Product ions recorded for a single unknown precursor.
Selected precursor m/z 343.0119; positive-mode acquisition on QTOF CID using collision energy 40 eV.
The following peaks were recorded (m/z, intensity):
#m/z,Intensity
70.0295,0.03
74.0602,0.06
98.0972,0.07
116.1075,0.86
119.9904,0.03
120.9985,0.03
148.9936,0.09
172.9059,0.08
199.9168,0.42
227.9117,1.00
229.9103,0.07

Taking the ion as [M+H]+, the neutral mass is 343.0119 - 1.0073 = 342.0046 Da.
The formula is C13H15BrN2O2S (+2.5 ppm, RDBE 7).
What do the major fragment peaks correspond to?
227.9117 C7H3BrNOS+, loss of C6H13NO
199.9168 C6H3BrNS+, loss of C7H13NO2
148.9936 C7H3NOS+, loss of C6H13BrNO
120.9985 C6H3NS+, loss of C7H13BrNO2
116.1075 C6H14NO+, loss of C7H2BrNOS
98.0972 C6H12N+, loss of C7H4BrNO2S
74.0602 C3H8NO+, loss of C10H8BrNOS
Interpreted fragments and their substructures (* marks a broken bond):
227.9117 *C(=O)c1cc2cc(Br)sc2[nH]1
199.9168 *c1cc2cc(Br)sc2[nH]1
148.9936 *C(=O)c1cc2cc(*)sc2[nH]1
120.9985 *c1cc2cc(*)sc2[nH]1
Answer: C13H15BrN2O2S, CCC1CN(C(=O)c2cc3cc(Br)sc3[nH]2)CCO1
